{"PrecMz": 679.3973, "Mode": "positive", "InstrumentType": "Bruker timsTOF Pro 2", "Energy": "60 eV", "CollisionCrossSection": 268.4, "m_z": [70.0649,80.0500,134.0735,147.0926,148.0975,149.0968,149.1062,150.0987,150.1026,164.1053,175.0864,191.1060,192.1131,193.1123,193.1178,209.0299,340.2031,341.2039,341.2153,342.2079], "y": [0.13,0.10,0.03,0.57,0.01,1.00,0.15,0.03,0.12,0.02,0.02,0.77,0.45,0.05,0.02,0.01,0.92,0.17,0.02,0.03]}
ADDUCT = [2M+H]+
FORMULA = C20H25N3O2
SMILES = COc1ccc(C)cc1C(C)NC(=O)N1CCCC1c1ccncc1
